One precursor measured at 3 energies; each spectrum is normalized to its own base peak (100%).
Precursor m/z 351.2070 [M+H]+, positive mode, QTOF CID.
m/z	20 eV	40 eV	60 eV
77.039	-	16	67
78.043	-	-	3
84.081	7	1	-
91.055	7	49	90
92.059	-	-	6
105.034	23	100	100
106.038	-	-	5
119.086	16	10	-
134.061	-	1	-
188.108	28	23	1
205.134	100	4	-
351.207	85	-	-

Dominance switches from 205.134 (C12H17N2O+) to 105.034 (C7H5O+) across the collision energy range.
{"fragments": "205.134 C12H17N2O+; 188.108 C12H14NO+; 119.086 C9H11+; 105.034 C7H5O+; 91.055 C7H7+; 77.039 C6H5+", "formula": "C22H26N2O2", "smiles": "CCC(C(=O)NC1CCN(C(=O)c2ccccc2)CC1)c1ccccc1", "name": "N-(1-benzoylpiperidin-4-yl)-2-phenylbutanamide"}
